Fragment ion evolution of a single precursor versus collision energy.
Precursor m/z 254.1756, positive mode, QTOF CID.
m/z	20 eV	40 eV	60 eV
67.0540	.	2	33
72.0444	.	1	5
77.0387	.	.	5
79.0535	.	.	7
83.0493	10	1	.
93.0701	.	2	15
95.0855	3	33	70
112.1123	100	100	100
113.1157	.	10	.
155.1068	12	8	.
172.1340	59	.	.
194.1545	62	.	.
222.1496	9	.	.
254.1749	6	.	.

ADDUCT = [M+H]+
FRAGMENTS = 194.1545 C12H20NO+; 172.1340 C9H18NO2+; 155.1068 C9H15O2+; 112.1123 C7H14N+; 95.0855 C7H11+; 93.0701 C7H9+; 67.0540 C5H7+
FORMULA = C14H23NO3
SMILES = C1CC(C(=O)NC2(C(=O)OC)CCCCCC2)C1
